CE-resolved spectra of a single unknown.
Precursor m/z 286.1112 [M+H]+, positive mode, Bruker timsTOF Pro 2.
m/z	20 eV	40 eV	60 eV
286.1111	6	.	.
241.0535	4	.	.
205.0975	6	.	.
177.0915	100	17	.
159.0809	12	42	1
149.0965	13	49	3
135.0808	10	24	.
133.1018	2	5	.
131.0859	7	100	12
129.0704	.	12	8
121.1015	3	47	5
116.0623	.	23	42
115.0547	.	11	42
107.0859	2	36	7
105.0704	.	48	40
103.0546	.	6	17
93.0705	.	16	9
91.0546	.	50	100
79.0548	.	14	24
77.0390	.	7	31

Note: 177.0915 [C11H13O2+] is the top peak at low CE, replaced by 91.0546 [C7H7+] once the energy is high.
{"formula": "C13H19NO4S", "smiles": "Cc1cc(C)c(S(=O)(=O)N(C)C)c(C)c1CC(=O)O", "name": "2-[3-(dimethylsulfamoyl)-2,4,6-trimethylphenyl]acetic acid"}
